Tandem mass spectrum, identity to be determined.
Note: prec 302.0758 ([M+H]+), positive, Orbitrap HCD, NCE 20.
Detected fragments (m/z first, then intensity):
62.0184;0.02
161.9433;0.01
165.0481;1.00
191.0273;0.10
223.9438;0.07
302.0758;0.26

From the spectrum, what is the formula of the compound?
C15H12FN3OS
Output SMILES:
Cc1ccc2nc(NC(=O)Nc3ccc(F)cc3)sc2c1
